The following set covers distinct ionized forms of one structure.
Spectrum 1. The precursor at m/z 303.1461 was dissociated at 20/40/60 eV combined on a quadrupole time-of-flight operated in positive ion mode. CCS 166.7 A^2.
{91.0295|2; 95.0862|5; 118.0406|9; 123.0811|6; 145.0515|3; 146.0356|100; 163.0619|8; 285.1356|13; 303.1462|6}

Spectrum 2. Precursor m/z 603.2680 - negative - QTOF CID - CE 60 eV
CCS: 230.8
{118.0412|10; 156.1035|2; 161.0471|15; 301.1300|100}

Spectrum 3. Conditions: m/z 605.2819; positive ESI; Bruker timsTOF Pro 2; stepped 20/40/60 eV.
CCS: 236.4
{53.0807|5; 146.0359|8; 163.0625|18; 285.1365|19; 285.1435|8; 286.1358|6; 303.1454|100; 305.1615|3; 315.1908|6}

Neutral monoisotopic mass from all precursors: 302.1388 from 303.1461 as [M+H]+; 302.1376 from 603.2680 as [2M-H]-; 302.1373 from 605.2819 as [2M+H]+.
FORMULA	C15H18N4O3
FRAGMENTS	from the [M+H]+ precursor, 285.1356 C15H17N4O2+; 163.0619 C7H7N4O+; 146.0356 C7H4N3O+; 123.0811 C8H11O+; 118.0406 C6H4N3+
SMILES	CC1(NC(=O)c2cnn3cccnc23)CCCCC1C(=O)O
